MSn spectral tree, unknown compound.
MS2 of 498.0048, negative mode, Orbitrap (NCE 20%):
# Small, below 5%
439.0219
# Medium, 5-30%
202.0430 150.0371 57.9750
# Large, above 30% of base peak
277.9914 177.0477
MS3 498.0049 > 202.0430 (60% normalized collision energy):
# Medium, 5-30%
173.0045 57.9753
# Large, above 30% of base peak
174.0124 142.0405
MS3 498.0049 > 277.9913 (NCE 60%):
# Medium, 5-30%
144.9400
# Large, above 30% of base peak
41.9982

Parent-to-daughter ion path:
C21H17BrN5OS2- -(C10H8N2S2)-> C11H9BrN3O-
ADDUCT: [M-H]-
FORMULA: C21H18BrN5OS2
SMILES: N#Cc1c(NC(=S)NC(=O)c2ccc(Cn3cc(Br)cn3)cc2)sc2c1CCCC2
